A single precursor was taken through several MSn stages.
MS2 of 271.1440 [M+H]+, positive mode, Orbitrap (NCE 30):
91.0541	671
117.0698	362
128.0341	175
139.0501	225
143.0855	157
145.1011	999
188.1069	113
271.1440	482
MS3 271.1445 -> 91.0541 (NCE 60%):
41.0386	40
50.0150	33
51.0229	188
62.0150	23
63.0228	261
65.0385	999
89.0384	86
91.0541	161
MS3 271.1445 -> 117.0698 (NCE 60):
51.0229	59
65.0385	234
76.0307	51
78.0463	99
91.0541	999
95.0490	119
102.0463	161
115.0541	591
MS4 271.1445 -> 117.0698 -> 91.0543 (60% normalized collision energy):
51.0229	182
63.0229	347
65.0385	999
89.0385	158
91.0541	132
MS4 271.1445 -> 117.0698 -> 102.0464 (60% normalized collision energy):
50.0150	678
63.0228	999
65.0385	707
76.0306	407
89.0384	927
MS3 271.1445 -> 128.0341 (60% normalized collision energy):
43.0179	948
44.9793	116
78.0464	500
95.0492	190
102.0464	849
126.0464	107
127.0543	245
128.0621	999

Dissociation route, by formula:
C16H19N2O2+ -(C9H12N2O2)-> C7H7+
C16H19N2O2+ -(C7H10N2O2)-> C9H9+ -(C2H2)-> C7H7+
C16H19N2O2+ -(C7H10N2O2)-> C9H9+ -(CH3)-> C8H6+
1. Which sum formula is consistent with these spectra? C16H18N2O2
2. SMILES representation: Cc1cc(C(=O)N2CCC(Cc3ccccc3)C2)no1
